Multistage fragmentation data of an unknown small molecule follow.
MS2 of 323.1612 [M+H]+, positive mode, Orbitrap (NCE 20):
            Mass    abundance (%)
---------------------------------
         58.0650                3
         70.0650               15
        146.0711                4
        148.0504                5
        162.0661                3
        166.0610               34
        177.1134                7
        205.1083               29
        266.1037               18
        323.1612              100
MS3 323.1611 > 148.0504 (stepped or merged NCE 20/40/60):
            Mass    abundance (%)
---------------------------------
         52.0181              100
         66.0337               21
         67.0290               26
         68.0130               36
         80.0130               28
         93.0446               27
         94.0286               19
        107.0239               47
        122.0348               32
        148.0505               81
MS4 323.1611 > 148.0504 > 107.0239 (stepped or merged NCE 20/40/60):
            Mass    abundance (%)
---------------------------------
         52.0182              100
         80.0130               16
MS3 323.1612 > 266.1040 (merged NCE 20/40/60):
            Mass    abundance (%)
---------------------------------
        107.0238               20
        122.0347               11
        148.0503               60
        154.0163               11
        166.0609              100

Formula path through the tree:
C17H19N6O+ -(C3H7N)-> C14H12N5O+
Which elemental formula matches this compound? C17H18N6O
Which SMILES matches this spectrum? c1(-c2cncnc2N2CCN(C)CC2)nc(-c2ccccc2)no1
